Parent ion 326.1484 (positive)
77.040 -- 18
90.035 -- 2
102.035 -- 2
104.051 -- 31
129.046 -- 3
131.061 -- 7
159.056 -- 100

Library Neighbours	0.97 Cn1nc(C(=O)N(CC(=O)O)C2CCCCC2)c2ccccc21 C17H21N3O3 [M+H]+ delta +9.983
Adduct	[M+H]+
Formula	C16H18F3N3O
Groups	amide, benzene ring, pyrazole, trifluoromethyl
Smiles	Cn1nc(C(=O)N2CCCCCC2C(F)(F)F)c2ccccc21
Instrument	Bruker timsTOF Pro 2
Collision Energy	60 eV
Ccs	167.2
